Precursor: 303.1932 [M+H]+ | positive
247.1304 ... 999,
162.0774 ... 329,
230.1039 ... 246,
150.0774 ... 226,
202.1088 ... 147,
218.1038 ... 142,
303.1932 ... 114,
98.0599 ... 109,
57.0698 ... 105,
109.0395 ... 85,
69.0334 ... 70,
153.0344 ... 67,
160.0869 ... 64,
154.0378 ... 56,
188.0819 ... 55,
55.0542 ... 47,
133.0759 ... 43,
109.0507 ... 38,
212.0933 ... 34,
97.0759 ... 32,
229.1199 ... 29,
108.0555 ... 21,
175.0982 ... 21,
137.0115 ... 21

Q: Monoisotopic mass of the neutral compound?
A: 302.1855
Q: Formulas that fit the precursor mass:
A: C7H24ClFN10 (+0.4 ppm), C15H22N6O (+1.4 ppm), C15H30N2S2 (+2.9 ppm), C13H27N4O2P (-4.1 ppm); 9 CHNOPSFCl formulas within 5 ppm
Q: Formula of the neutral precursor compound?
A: C15H22N6O
Q: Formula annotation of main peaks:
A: 247.1304 C11H15N6O+; 230.1039 C11H12N5O+; 202.1088 C10H12N5+; 162.0774 C7H8N5+; 150.0774 C6H8N5+
Q: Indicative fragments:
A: 57.0698 = butyl cation
Q: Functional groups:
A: amide, pyrrolidine, pyrimidine
Q: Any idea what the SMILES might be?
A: Cc1cc(N2CCC(C(=O)NC(C)(C)C)C2)n2ncnc2n1
Q: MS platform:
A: Orbitrap ID-X
Q: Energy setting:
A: NCE 60%
